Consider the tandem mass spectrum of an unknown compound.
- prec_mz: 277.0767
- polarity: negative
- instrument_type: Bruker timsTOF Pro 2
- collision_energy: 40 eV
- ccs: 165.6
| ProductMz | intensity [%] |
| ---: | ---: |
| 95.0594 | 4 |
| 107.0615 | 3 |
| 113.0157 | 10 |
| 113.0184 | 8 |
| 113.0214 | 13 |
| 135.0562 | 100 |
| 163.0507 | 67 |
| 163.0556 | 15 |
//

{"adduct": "[M-H]-", "neutral_mass": "278.0837", "formula": "C12H14N4O2S", "rdbe": "8", "smiles": "Cc1nc(C)c(CC(=O)Nc2ncc(C)s2)c(=O)[nH]1", "name": "2-(2,4-dimethyl-6-oxo-1,6-dihydropyrimidin-5-yl)-N-(5-methyl-1,3-thiazol-2-yl)acetamide"}
